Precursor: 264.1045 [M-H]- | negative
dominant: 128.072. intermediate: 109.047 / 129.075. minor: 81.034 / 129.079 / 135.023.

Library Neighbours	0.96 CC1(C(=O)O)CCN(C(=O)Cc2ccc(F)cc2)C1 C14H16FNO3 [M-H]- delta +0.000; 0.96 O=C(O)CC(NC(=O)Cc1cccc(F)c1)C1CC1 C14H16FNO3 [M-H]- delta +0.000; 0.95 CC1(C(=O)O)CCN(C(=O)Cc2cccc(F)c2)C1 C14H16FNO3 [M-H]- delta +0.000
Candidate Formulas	C14H16FNO3 (+1.3 ppm), C11H21Cl2N3 (+2.0 ppm), C9H17ClFN5O (+4.6 ppm), C9H16F5NO2 (+6.2 ppm), C9H19N3O4S (+8.1 ppm); 17 CHNOPSFCl formulas within 10 ppm
Formula	C14H16FNO3
Fragments	128.072 C6H10NO2-, 109.047 C7H6F-
Groups	carboxylic acid; amide; benzene ring; aryl fluoride
Smiles	O=C(Cc1cccc(F)c1)NC1(C(=O)O)CCCC1
Instrument	Bruker timsTOF Pro 2
Collision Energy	60 eV
Ccs	165.7
